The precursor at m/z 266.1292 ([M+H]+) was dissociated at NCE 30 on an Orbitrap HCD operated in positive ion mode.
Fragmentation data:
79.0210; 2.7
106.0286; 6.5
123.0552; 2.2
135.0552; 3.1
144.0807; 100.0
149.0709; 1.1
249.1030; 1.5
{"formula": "C16H15N3O", "smiles": "O=C(NCCc1c[nH]c2ccccc12)c1cccnc1", "name": "Nicotredole"}
